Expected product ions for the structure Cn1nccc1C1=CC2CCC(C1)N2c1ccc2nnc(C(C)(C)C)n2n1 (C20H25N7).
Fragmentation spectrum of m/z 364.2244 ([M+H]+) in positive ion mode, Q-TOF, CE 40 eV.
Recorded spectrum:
high (>30%): 173.1060 / 192.1247 / 364.2248
mid (5-30%): 91.0547 / 95.0608 / 136.0622 / 147.0898 / 177.1114 / 188.1185 / 242.1404
